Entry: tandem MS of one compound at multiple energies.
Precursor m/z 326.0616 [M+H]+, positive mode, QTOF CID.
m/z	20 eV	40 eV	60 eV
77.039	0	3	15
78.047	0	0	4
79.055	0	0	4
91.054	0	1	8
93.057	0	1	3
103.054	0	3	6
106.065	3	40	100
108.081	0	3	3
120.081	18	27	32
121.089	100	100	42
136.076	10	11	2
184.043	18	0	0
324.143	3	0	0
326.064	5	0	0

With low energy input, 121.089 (C8H11N+) is the prominent product ion; with high energy input, 106.065 (C7H8N+) is.
Anyone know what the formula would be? C15H16ClNO3S
Elucidated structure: COc1ccc(Cl)cc1S(=O)(=O)Nc1cccc(C)c1C
Chemical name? 5-chloro-N-(2,3-dimethylphenyl)-2-methoxybenzene-1-sulfonamide
